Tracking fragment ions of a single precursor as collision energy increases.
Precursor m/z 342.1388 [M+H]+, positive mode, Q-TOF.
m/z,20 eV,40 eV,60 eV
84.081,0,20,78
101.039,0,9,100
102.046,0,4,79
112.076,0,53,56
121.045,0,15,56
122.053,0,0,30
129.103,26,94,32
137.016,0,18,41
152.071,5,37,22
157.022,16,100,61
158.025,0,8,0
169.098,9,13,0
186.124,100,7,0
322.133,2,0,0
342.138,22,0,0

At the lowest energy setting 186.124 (C8H16N3O2+) is the base peak; at the highest, 101.039 (C8H5+) is.
Q: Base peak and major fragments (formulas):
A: 186.124 C8H16N3O2+, 169.098 C8H13N2O2+, 157.022 C8H7ClF+, 152.071 C8H10NO2+, 129.103 C6H13N2O+, 122.053 C8H7F+, 121.045 C8H6F+, 112.076 C6H10NO+
Q: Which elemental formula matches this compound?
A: C16H21ClFN3O2
Q: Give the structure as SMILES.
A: CC(NCC(=O)N1CCCC(C(N)=O)C1)c1ccc(F)c(Cl)c1
